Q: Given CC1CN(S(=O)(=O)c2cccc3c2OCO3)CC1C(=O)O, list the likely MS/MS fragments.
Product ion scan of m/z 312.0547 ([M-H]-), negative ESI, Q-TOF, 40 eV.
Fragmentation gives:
91.0191 334 C6H3O-
107.0139 32 C6H3O2-
121.0293 332 C7H5O2-
123.0080 169
155.9887 73 C6H4O3S-
184.9914 999 C7H5O4S-
200.0023 160 C7H6NO4S-
238.0546 118 C11H12NO3S-
268.0656 278 C12H14NO4S-
CCS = 161.7
